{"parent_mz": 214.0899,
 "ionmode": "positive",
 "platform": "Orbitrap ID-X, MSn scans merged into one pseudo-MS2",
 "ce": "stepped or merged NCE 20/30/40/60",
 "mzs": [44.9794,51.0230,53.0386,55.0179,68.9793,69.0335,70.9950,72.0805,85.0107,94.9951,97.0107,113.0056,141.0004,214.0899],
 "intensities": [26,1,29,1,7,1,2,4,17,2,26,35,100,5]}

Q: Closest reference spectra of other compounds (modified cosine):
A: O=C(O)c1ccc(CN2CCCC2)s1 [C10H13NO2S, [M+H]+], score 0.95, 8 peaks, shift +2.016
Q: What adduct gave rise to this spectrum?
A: [M+H]+
Q: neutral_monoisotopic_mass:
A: 213.0823
Q: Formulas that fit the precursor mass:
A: C8H9F2N5 (+0.1 ppm), C10H15NO2S (+1.3 ppm), C7H16FNO3S (-4.1 ppm)
Q: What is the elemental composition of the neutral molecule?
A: C10H15NO2S
Q: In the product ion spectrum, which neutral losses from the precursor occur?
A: C4H11N (diethylamine) to 141.0004
Q: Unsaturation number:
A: 4
Q: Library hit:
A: 5-[(diethylamino)methyl]thiophene-2-carboxylic acid
Q: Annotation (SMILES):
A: CCN(CC)Cc1ccc(C(=O)O)s1
